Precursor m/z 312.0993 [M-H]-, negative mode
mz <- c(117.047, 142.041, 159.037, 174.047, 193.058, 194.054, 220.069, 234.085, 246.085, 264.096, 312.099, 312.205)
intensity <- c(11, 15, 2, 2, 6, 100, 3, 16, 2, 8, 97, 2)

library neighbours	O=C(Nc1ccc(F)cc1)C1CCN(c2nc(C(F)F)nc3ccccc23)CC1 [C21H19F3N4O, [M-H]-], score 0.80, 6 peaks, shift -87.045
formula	C14H17F2N3OS
fragments	234.085 C12H10F2N3-, 194.054 C9H6F2N3-, 142.041 C8H4N3-
groups	alcohol, thioether, benzene ring, pyrimidine
smiles	CSC(CO)C(C)Nc1nc(C(F)F)nc2ccccc12
instrument	Bruker timsTOF Pro 2
collision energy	stepped 20/40/60 eV
ccs	169.3
